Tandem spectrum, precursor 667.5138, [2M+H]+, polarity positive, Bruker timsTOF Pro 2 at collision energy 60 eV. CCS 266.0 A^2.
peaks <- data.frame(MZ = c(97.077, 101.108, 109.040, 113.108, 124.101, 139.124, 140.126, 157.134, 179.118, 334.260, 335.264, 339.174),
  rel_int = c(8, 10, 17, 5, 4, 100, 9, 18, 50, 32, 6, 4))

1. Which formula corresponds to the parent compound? C18H31N5O
2. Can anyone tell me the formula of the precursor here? C36H63N10O2+
3. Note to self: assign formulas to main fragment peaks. 334.260 C18H32N5O+, 179.118 C10H15N2O+, 139.124 C8H15N2+, 109.040 C5H5N2O+, 101.108 C5H13N2+
4. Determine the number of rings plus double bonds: 6
5. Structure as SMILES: c1(C(=O)N2CC(N3CCN(C)CC3)C2)cnn(C(CC)CC)c1C
